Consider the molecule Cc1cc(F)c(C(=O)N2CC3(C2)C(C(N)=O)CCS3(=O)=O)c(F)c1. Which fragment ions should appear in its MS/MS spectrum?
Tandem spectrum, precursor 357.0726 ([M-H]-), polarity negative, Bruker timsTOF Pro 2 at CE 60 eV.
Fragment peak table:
87.022:0.06 [C7H3-], 94.028:0.03 [C5H4NO-], 94.031:0.03, 94.066:0.04 [C6H8N-], 107.030:1.00 [C7H4F-], 122.062:0.26, 127.036:0.10 [C7H5F2-], 176.047:0.04
